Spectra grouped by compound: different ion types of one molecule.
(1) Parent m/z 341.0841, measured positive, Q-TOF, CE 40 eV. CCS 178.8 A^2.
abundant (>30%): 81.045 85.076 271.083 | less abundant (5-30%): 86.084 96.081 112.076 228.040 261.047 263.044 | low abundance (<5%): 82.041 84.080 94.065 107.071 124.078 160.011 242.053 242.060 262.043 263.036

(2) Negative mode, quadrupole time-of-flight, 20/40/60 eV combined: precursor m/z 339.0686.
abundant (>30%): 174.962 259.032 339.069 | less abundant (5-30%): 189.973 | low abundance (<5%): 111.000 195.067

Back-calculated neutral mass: 340.0768 from 341.0841 as [M+H]+, 340.0759 from 339.0686 as [M-H]-.
Formula	C14H17ClN4O2S
Fragments	from the [M+H]+ precursor, 261.047 C10H14ClN2O2S+, 86.084 C4H10N2+, 85.076 C4H9N2+, 81.045 C4H5N2+
Smiles	O=S(=O)(c1cccc(Cl)c1)N1CCN(Cc2cnc[nH]2)CC1
